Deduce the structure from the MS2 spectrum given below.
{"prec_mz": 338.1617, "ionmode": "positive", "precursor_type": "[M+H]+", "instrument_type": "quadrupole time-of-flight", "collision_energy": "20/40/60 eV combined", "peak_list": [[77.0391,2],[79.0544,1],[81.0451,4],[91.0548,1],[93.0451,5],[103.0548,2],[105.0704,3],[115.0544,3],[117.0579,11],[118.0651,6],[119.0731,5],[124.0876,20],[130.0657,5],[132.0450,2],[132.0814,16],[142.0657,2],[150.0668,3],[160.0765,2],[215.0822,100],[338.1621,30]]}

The [M+H]+ assignment implies a neutral mass of 338.1617 - 1.0073 = 337.1544 Da.
Formula: C18H19N5O2, +1.6 ppm, RDBE 12 (one of 38 candidates at 10 ppm).
Fragment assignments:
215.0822 C12H11N2O2+, loss of C6H9N3
124.0876 C6H10N3+, loss of C12H10N2O2
93.0451 C5H5N2+, loss of C13H15N3O2
81.0451 C4H5N2+, loss of C14H15N3O2
Likely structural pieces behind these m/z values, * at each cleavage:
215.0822 *C(=O)c1nn(-c2ccccc2CC)cc1O
124.0876 *N(C)Cc1cnccn1
93.0451 *Cc1cnccn1
81.0451 *c1cnccn1
So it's CCc1ccccc1-n1cc(O)c(C(=O)N(C)Cc2cnccn2)n1, which fits C18H19N5O2.
